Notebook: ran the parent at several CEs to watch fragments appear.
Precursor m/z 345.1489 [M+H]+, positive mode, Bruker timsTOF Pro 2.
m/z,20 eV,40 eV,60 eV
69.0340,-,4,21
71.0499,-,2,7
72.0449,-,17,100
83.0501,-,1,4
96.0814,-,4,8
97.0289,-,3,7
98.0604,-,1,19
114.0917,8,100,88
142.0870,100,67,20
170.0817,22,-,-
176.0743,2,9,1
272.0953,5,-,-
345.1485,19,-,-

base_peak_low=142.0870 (C7H12NO2+); base_peak_high=72.0449 (C3H6NO+)
{"fragments": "170.0817 C8H12NO3+; 142.0870 C7H12NO2+; 114.0917 C6H12NO+; 98.0604 C5H8NO+; 72.0449 C3H6NO+; 69.0340 C4H5O+", "formula": "C15H24N2O5S", "smiles": "O=C(C1CCC(C(=O)N(C)C)O1)N(C1CC1)C1CCS(=O)(=O)C1"}
